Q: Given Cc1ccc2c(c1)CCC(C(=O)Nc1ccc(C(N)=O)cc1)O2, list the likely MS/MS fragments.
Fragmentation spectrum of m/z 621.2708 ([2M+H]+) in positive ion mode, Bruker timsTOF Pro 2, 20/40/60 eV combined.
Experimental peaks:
119.086:3[C9H11+] 120.045:3[C7H6NO+] 137.071:22[C7H9N2O+] 147.081:30[C10H11O+] 191.082:3[C10H11N2O2+] 294.112:4[C18H16NO3+] 311.140:100[C18H19N2O3+]
Collision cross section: 245.0
